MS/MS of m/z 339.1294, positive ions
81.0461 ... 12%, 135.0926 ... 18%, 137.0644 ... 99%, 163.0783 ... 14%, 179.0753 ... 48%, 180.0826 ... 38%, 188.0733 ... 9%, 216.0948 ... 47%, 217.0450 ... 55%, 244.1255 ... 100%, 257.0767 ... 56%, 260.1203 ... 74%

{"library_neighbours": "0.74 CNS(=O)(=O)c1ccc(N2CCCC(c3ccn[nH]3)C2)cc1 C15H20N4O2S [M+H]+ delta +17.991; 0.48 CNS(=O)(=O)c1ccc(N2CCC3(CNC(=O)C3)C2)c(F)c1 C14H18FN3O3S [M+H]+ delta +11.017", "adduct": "[M+H]+", "formula": "C15H19FN4O2S", "smiles": "CNS(=O)(=O)c1ccc(N2CCCC(c3ccn[nH]3)C2)c(F)c1", "instrument": "Bruker timsTOF Pro 2", "collision_energy": "40 eV", "ccs": "177.9"}
